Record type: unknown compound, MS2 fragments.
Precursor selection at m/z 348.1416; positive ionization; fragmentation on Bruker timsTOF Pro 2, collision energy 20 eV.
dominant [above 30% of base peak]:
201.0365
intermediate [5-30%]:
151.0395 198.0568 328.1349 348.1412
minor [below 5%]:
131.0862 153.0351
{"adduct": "[M+H]+", "formula": "C19H19F2NO3", "smiles": "COc1ccc(C(=O)NCC2(c3ccccc3)CC2)c(OC(F)F)c1"}
